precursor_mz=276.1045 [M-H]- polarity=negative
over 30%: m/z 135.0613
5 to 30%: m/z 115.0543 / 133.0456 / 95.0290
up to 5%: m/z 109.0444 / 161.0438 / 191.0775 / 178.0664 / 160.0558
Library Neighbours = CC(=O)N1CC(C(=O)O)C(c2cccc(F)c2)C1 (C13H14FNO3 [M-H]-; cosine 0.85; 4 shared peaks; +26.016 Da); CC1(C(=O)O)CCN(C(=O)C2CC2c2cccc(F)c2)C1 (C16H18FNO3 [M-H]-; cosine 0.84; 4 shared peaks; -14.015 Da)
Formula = C15H16FNO3
Fragments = 135.0613 C9H8F-; 133.0456 C9H6F-; 115.0543 C9H7-; 109.0444 C7H6F-; 95.0290 C6H4F-
Groups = carboxylic acid, amide, benzene ring, pyrrolidine, aryl fluoride
Smiles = O=C(O)C1CCN(C(=O)C2CC2c2cccc(F)c2)C1
Instrument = Bruker timsTOF Pro 2
Collision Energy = 40 eV
Ccs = 178.8
